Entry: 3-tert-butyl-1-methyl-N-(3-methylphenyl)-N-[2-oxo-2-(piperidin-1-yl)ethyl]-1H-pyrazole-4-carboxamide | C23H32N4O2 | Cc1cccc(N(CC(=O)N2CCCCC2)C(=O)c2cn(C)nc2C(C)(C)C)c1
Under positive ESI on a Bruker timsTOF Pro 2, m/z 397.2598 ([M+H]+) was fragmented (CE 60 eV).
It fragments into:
|| mass/charge || I ||
|| 95.0612 || 0.06 ||
|| 106.0658 || 0.12 ||
|| 109.0403 || 0.16 ||
|| 121.0770 || 0.09 ||
|| 122.0843 || 0.17 ||
|| 123.0558 || 0.43 ||
|| 132.0689 || 0.05 ||
|| 137.0715 || 0.06 ||
|| 137.1079 || 0.05 ||
|| 147.0920 || 0.17 ||
|| 150.0796 || 0.16 ||
|| 165.1028 || 1.00 ||
